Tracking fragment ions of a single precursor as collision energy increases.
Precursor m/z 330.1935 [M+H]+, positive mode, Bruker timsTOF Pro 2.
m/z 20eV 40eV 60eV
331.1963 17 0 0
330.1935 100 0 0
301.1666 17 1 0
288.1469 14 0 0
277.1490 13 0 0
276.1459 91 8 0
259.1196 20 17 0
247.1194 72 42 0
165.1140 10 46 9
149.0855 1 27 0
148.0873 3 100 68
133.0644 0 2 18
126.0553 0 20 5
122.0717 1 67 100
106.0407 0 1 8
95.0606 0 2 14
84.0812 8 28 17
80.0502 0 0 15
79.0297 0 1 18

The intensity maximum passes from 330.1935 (C17H24N5O2+) at low energy to 122.0717 (C6H8N3+) at high energy.
Question: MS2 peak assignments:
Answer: 301.1666 C16H21N4O2+, 288.1469 C14H18N5O2+, 276.1459 C13H18N5O2+, 259.1196 C13H15N4O2+, 247.1194 C12H15N4O2+, 165.1140 C8H13N4+, 149.0855 C9H11NO+, 148.0873 C8H10N3+
Question: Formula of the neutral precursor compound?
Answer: C17H23N5O2
Question: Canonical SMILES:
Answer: C1C(=O)N(CC2CC2)CC1C(=O)N1CCN(c2ncccn2)CC1
